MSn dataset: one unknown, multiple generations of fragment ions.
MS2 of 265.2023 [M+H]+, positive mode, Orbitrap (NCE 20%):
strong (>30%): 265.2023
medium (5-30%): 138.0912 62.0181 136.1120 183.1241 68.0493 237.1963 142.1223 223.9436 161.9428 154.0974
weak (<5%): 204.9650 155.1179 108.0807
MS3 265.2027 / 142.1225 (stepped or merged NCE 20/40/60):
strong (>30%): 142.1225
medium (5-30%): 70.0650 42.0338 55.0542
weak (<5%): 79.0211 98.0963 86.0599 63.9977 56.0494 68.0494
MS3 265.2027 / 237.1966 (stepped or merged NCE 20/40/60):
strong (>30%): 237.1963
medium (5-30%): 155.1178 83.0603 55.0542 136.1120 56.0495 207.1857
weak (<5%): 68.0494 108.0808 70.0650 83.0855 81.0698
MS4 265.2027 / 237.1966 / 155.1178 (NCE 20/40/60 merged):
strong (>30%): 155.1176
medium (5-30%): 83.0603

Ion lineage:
C14H25N4O+, minus N2 gives C14H25N2O+
formula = C14H24N4O
smiles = CC1(Cn2cc(CNC3CCCCC3)nn2)COC1
